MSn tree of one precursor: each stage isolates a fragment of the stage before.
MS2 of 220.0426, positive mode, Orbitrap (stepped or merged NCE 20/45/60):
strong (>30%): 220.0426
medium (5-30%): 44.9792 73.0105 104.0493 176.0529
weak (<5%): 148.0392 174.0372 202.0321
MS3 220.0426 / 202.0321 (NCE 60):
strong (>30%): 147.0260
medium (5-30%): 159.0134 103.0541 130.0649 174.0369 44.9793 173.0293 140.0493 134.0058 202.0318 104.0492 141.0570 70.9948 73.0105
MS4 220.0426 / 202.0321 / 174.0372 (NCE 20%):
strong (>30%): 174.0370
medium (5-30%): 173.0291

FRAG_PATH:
C11H10NO2S+, minus H2O gives C11H8NOS+, minus CO gives C10H8NS+
Q: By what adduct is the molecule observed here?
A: [M+H]+
Q: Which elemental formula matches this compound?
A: C11H9NO2S
Q: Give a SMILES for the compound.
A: Cc1csc(-c2ccc(C(=O)O)cc2)n1
